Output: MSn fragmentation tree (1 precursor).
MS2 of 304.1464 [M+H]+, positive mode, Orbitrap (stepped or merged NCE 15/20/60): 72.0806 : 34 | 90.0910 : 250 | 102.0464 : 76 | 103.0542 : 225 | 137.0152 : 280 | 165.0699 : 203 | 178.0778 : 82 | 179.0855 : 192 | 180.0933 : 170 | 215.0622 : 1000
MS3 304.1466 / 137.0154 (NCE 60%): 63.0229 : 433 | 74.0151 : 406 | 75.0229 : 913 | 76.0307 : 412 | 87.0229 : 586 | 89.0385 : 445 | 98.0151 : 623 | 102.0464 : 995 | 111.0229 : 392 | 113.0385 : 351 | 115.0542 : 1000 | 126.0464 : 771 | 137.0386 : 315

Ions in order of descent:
C18H23ClNO+, minus C10H17NO gives C8H6Cl+
FORMULA	C18H22ClNO
CLASS	Diphenylmethanes
SMILES	CN(C)CCOC(C)(c1ccccc1)c1ccc(Cl)cc1
NAME	Chlorphenoxamine
